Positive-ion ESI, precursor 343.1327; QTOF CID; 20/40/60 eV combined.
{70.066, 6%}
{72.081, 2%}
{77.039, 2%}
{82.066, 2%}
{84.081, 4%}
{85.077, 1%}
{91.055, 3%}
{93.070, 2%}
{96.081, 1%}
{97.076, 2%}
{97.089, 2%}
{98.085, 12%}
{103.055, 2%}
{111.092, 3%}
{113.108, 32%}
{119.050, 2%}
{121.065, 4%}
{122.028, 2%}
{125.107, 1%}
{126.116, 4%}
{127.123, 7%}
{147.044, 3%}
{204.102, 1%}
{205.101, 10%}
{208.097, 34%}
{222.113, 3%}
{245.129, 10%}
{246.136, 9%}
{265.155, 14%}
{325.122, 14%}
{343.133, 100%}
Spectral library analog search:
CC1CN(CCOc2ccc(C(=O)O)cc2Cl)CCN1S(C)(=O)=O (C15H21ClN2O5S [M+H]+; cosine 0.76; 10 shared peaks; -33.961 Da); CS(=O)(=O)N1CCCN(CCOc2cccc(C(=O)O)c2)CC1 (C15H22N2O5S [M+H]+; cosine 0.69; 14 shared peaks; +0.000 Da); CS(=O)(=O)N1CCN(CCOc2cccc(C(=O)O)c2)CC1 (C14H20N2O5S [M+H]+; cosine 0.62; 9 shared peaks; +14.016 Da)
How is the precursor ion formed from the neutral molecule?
[M+H]+
Theoretical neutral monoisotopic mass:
342.1249
Assigned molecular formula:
C15H22N2O5S
Note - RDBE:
6
Which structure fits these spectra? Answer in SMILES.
CC1CN(CCOc2cccc(C(=O)O)c2)CCN1S(C)(=O)=O
